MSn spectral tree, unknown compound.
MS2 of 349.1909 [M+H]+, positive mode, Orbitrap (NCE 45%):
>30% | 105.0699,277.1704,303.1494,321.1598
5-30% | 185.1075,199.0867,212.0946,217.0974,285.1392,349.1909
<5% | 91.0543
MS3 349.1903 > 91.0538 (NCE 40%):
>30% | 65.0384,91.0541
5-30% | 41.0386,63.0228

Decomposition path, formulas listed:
C22H25N2O2+ -(C15H18N2O2)-> C7H7+
1. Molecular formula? C22H24N2O2
2. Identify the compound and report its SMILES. CCOC(=O)c1cnc2c(C)cc(C)cc2c1NCCc1ccccc1
